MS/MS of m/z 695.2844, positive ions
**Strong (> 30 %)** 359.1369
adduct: [2M+Na]+
formula: C20H20N2O3
instrument: Bruker timsTOF Pro 2
collision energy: stepped 20/40/60 eV
ccs: 246.4
